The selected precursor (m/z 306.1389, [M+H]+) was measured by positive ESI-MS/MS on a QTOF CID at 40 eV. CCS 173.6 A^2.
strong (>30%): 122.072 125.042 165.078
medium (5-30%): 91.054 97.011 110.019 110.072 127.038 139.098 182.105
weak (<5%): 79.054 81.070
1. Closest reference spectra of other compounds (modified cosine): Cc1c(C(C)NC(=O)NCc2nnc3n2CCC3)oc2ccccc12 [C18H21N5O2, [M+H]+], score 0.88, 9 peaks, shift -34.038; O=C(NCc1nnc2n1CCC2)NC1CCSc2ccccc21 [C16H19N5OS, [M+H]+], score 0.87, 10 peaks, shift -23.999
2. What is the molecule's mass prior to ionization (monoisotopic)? 305.1310
3. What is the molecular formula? C14H19N5OS
4. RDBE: 8
5. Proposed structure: CCc1ccc(CNC(=O)NCc2nnc3n2CCC3)s1
6. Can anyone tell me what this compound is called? 3-[(5-ethylthiophen-2-yl)methyl]-1-({5H,6H,7H-pyrrolo[2,1-c][1,2,4]triazol-3-yl}methyl)urea
